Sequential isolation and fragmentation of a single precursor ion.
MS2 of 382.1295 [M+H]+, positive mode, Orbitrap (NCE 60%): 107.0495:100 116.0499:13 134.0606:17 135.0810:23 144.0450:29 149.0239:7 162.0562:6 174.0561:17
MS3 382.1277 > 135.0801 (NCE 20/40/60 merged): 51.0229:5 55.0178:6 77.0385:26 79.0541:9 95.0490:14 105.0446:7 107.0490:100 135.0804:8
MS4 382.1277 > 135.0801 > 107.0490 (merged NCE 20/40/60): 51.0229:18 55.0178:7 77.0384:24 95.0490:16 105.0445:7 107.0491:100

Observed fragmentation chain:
C21H20NO6+ -(C12H9NO5)-> C9H11O+ -(C2H4)-> C7H7O+
Question: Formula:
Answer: C21H19NO6
Question: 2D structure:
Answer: COc1cccc2cc(C(=O)Nc3ccc(C(=O)OC(C)C)cc3)c(=O)oc12
